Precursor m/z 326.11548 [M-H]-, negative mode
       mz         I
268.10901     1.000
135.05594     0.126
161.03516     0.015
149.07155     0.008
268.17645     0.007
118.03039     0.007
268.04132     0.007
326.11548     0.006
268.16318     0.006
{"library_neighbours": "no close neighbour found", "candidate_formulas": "C10H23ClN5O3P (+0.2 ppm), C14H18FN3O5 (-0.9 ppm), C18H13N7 (-1.5 ppm), C17H17N3O4 (+2.6 ppm); 22 CHNOPSFCl formulas within 5 ppm", "formula": "C17H17N3O4", "precursor_ion": "C17H16N3O4-", "groups": "carboxylic acid; urea; benzene ring", "name": "{4-[(E)-{2-[(4-methylphenyl)carbamoyl]hydrazinylidene}methyl]phenoxy}acetic acid", "smiles": "c1(C)ccc(NC(=O)NN=Cc2ccc(OCC(=O)O)cc2)cc1", "instrument": "Orbitrap ID-X", "collision_energy": "NCE 20"}
